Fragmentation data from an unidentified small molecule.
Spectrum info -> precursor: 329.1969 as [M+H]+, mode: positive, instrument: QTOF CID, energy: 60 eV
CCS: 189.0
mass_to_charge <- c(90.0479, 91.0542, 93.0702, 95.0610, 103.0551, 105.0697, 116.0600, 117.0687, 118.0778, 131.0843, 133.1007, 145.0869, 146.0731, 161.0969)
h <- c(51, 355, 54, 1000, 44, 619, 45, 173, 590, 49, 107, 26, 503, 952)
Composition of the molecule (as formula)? C18H24N4O2. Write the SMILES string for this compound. CC(NC(=O)CNC(=O)c1ccc(C(C)(C)C)cc1)c1ncc[nH]1.
